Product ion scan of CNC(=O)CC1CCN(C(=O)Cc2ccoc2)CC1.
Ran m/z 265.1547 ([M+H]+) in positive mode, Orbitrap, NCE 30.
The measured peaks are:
abundant [> 30 %]: [126.091 [C7H12NO+] / 157.133 [C8H17N2O+]]
less abundant [5–30 %]: [81.033 [C5H5O+] / 82.065 [C5H8N+] / 109.028 [C6H5O2+] / 140.107 [C8H14NO+] / 265.155 [C14H21N2O3+]]
low abundance [≤ 5 %]: [183.113 [C9H15N2O2+]]
